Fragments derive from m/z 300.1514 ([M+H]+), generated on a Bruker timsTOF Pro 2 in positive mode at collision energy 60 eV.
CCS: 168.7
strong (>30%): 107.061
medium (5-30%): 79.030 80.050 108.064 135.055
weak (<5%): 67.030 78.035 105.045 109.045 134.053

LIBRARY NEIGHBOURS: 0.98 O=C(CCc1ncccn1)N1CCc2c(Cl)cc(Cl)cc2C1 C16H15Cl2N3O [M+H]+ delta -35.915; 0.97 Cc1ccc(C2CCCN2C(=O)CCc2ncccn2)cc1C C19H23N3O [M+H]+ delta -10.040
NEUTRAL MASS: 299.1434
CANDIDATE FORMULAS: C17H18FN3O (+2.5 ppm), C10H26N3O3PS (+2.9 ppm), C20H17N3 (+6.3 ppm), C10H15F2N9 (+7.6 ppm), C14H22FN3OS (-8.8 ppm); 25 CHNOPSFCl formulas within 10 ppm
FORMULA: C17H18FN3O
PRECURSOR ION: C17H19FN3O+
FRAGMENTS: 135.055 C7H7N2O+, 109.045 C7H6F+, 107.061 C6H7N2+
SMILES: O=C(CCc1ncccn1)N1CCCC1c1cccc(F)c1
NAME: 1-[2-(3-fluorophenyl)pyrrolidin-1-yl]-3-(pyrimidin-2-yl)propan-1-one
